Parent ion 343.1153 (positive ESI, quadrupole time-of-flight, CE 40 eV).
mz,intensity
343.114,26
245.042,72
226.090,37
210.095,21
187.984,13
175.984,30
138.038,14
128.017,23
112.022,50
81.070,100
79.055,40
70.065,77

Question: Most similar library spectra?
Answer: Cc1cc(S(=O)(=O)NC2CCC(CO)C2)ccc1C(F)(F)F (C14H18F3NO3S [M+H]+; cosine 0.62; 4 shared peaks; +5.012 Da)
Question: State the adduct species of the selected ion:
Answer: [M+H]+
Question: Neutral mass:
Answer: 342.1072
Question: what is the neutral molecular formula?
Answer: C15H22N2O3S2
Question: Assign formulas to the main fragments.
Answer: 245.042 C9H13N2O2S2+; 210.095 C11H16NOS+; 175.984 C5H6NO2S2+; 138.038 C7H8NS+; 112.022 C5H6NS+; 81.070 C6H9+; 79.055 C6H7+; 70.065 C4H8N+
Question: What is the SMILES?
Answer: O=S(=O)(c1ccc(SCC2CCCCO2)nc1)N1CCCC1
Question: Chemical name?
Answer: 2-{[(oxan-2-yl)methyl]sulfanyl}-5-(pyrrolidine-1-sulfonyl)pyridine
